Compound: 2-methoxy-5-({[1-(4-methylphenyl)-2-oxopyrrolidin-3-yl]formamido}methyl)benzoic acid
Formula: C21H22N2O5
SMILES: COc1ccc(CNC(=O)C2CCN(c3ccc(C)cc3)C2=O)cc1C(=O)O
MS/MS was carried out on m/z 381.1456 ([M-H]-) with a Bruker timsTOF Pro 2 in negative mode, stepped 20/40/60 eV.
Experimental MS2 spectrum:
146.097 (31%), 174.093 (100%), 337.155 (7%), 381.146 (9%)
